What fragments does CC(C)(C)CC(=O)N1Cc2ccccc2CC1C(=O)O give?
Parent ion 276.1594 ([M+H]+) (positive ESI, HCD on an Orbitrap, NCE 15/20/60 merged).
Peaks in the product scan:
57.0699:23[C4H9+] 71.0853:4[C5H11+] 99.0802:8[C6H11O+] 115.0546:2[C9H7+] 130.0656:18[C9H8N+] 132.0811:53[C9H10N+] 178.0863:100[C10H12NO2+] 276.1589:7[C16H22NO3+]
